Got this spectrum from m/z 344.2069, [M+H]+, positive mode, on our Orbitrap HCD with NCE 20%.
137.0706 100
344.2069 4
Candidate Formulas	C10H29N7O4S (-1.6 ppm), C18H25N5O2 (-3.5 ppm), C16H24F3N5 (+3.6 ppm), C9H27FN9O2P (-3.8 ppm), C10H26FN7O5 (+4.9 ppm); 17 CHNOPSFCl formulas within 5 ppm
Formula	C18H25N5O2
Fragments	137.0706 C7H9N2O+
Smiles	CCc1nn(C)cc1C(=O)N1CCC2CCC21c1nnc(C(C)C)o1
